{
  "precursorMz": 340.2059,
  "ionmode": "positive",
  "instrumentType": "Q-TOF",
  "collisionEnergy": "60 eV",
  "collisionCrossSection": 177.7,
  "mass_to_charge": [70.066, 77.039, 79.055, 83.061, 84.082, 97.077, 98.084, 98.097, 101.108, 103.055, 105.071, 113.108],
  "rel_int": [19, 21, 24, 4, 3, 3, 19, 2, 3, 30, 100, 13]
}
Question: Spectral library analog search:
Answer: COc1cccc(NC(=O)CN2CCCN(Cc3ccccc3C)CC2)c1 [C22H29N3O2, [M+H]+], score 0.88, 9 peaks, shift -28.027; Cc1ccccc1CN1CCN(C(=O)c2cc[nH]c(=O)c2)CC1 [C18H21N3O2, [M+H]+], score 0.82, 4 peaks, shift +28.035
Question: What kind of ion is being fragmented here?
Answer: [M+H]+
Question: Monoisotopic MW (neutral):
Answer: 339.1980
Question: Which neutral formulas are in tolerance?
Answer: C17H29N3O2S (+1.7 ppm), C14H28ClF2N5 (-4.4 ppm), C19H30ClNO2 (+6.2 ppm); 27 CHNOPSFCl formulas within 10 ppm
Question: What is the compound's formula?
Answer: C17H29N3O2S
Question: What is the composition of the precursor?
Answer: C17H30N3O2S+
Question: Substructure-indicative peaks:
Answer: 77.039 = phenyl
Question: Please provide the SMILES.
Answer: CCc1ccccc1S(=O)(=O)NC(C)CCN1CCN(C)CC1
